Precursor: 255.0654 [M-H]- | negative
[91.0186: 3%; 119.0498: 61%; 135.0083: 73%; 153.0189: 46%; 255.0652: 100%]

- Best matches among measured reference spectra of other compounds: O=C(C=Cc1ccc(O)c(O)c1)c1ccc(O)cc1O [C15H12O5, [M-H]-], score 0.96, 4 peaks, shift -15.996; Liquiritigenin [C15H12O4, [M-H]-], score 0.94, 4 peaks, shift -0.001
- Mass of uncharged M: 256.0736
- Top-ranked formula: C15H12O4
- Assigned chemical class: Linear 1,3-diarylpropanoids / Chalcones and dihydrochalcones
- To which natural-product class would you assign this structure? Shikimates and Phenylpropanoids > Flavonoids
- Molecular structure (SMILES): O=C(C=Cc1ccc(O)cc1)c1ccc(O)cc1O
- Name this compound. isoliquiritigenin
- Most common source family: Fabaceae
- Which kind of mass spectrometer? Orbitrap ID-X
- Collision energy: NCE 20
